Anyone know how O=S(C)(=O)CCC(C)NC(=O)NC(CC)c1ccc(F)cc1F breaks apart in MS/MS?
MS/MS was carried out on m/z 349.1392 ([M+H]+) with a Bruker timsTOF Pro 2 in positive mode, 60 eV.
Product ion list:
127.036: 100 <C7H5F2+>
81.001: 44 <CH5O2S+>
62.990: 5 <CH3OS+>
101.020: 3
82.996: 2
107.030: 2 <C7H4F+>
